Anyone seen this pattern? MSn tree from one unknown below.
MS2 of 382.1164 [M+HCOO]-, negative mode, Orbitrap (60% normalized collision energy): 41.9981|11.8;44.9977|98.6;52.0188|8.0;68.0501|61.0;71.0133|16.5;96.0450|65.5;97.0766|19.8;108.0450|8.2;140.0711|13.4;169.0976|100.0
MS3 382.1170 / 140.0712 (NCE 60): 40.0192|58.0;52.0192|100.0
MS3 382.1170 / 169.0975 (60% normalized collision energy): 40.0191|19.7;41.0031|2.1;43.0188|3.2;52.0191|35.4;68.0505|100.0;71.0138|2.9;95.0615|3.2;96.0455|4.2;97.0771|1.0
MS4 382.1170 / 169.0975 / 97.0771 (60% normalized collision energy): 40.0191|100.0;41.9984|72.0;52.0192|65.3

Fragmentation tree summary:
C17H21ClN3O5-, minus C10H11ClN2O3 gives C7H10NO2-
C17H21ClN3O5-, minus C9H8ClNO3 gives C8H13N2O2-, minus C3H4O2 gives C5H9N2-
- What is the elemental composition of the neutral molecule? C16H20ClN3O3
- Elucidated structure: CC1OC2(CCN(C(=O)NCc3ccccc3Cl)CC2)NC1=O
